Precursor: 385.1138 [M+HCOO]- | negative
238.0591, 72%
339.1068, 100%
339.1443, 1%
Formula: C15H15F3N4O2
Fragments: 339.1068 C15H14F3N4O2-, 238.0591 C11H7F3N3-
Neutral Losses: CH2O2 (formic acid from the adduct) to 339.1068
Smiles: CC(CO)NC(=O)Nc1cnc(-c2cccc(C(F)(F)F)c2)cn1
Instrument: Orbitrap ID-X
Collision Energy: 15% (normalized)
